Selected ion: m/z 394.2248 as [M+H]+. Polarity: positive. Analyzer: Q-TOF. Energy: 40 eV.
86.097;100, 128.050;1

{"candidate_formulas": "C21H32ClN3O2 (-2.0 ppm), C22H27N5O2 (+2.7 ppm), C16H32FN5O3S (-8.8 ppm); 45 CHNOPSFCl formulas within 10 ppm", "formula": "C22H27N5O2", "fragments": "86.097 C5H12N+", "smiles": "CCN(CC)Cc1nc(C2(NC(=O)c3ccc4ccccc4n3)CCCC2)no1", "name": "N-(1-{5-[(diethylamino)methyl]-1,2,4-oxadiazol-3-yl}cyclopentyl)quinoline-2-carboxamide"}
